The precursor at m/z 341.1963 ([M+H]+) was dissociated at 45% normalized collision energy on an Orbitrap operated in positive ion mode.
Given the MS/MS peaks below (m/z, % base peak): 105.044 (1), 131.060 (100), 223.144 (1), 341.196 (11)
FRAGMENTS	131.060 C8H7N2+
FORMULA	C19H24N4O2
GROUPS	lactam, tertiary amine, pyridine, piperidine, morpholine, pyrrolidine, imidazole
SMILES	CN1CC2(CC3CCC(C2)N3Cc2cn3ccccc3n2)OCC1=O
